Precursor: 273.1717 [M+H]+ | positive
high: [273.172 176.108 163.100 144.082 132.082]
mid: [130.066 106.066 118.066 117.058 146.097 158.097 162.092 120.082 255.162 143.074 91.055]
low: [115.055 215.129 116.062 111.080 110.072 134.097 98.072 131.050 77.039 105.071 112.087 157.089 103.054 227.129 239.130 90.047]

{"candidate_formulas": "C15H20N4O (+2.6 ppm), C13H25N2O2P (-3.5 ppm), C14H25ClN2O (-4.1 ppm), C15H28S2 (+4.3 ppm); 11 CHNOPSFCl formulas within 10 ppm", "formula": "C15H20N4O", "precursor_ion": "C15H21N4O+", "fragments": "176.108 C11H14NO+; 163.100 C8H11N4+; 144.082 C10H10N+; 132.082 C9H10N+; 130.066 C9H8N+; 118.066 C8H8N+; 117.058 C8H7N+; 106.066 C7H8N+", "smiles": "CCc1nc(CN2CC(CO)Cc3ccccc32)n[nH]1", "instrument": "Bruker timsTOF Pro 2", "collision_energy": "20/40/60 eV combined", "ccs": "162.0"}
